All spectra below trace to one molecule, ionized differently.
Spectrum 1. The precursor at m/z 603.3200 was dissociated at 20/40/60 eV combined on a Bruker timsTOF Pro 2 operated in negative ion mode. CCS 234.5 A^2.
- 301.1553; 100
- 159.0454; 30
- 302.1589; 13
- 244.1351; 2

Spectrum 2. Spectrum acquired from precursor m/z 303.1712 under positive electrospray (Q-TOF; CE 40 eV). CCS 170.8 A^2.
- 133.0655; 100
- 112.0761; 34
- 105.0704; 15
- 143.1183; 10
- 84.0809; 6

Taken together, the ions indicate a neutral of 302.1636 from 603.3200 as [2M-H]-; 302.1639 from 303.1712 as [M+H]+.
- From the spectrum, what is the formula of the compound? C17H22N2O3
- What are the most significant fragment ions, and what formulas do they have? from the [2M-H]- precursor, 301.1553 C17H21N2O3-; 159.0454 C10H7O2-
- Resolved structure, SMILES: CNC(=O)C1CCN(C(=O)C2CCc3cccc(O)c32)CC1
